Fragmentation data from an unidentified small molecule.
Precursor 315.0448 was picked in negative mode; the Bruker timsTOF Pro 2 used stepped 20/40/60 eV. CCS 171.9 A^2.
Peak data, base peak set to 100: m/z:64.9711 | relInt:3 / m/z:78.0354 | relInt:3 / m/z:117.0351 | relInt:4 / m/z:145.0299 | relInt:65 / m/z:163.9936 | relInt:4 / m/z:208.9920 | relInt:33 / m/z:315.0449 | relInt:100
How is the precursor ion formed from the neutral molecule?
[M-H]-
Exact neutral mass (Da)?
316.0518
Give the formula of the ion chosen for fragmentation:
C15H11N2O4S-
Identify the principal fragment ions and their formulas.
208.9920 C9H5O4S-; 145.0299 C9H5O2-; 117.0351 C8H5O-
What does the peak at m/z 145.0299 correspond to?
C9H5O2-
Determine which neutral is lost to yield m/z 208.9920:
C6H6N2
Candidate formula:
C15H12N2O4S
Note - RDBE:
11
Functional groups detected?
sulfonamide, benzene ring, pyridine
Structure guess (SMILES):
O=c1ccc2cc(S(=O)(=O)NCc3ccncc3)ccc2o1
Can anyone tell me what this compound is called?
2-oxo-N-[(pyridin-4-yl)methyl]-2H-chromene-6-sulfonamide
